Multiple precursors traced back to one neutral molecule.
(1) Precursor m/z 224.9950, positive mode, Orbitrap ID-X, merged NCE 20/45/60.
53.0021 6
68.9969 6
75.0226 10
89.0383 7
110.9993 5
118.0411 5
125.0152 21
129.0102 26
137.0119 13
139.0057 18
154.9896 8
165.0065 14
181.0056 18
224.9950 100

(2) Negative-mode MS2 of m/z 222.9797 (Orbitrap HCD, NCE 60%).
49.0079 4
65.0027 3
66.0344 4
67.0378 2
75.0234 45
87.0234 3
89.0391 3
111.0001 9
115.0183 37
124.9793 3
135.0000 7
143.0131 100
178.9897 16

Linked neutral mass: 223.9877 from 224.9950 as [M+H]+; 223.9870 from 222.9797 as [M-H]-
Formula	C10H5ClO4
Fragments	from the [M+H]+ precursor, 181.0056 C9H6ClO2+, 125.0152 C7H6Cl+, 118.0411 C8H6O+
Name	7-chloro-4-oxo-4H-chromene-2-carboxylic acid
Smiles	O=C(O)c1cc(=O)c2ccc(Cl)cc2o1
